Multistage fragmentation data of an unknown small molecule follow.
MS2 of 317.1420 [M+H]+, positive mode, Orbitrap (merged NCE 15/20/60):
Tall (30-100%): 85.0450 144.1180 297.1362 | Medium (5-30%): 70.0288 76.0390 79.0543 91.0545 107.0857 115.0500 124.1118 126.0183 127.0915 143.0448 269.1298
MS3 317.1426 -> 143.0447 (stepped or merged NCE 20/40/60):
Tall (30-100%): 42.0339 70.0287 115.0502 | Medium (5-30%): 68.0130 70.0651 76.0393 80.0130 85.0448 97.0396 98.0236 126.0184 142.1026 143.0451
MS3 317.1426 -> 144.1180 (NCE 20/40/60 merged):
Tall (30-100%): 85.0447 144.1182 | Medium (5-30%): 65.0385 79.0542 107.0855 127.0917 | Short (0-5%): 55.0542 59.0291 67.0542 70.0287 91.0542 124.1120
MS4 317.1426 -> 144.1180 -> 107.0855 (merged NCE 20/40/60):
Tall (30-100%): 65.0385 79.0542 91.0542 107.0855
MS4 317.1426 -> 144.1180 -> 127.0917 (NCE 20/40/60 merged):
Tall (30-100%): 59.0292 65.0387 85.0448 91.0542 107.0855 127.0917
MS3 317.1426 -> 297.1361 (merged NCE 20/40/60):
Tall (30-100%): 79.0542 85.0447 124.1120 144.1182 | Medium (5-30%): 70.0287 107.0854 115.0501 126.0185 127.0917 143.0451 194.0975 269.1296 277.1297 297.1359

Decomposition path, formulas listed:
C13H19F2N4O3+ -(C5H4FN3O3)-> C8H15FN+ -(FH4N)-> C8H11+
C13H19F2N4O3+ -(C5H4FN3O3)-> C8H15FN+ -(H3N)-> C8H12F+
C13H19F2N4O3+ -(FH)-> C13H18FN4O3+
- Proposed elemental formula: C13H18F2N4O3
- Give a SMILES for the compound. CC(NC(=O)c1cn(CC(=O)O)nn1)C1CCC(F)(F)CC1
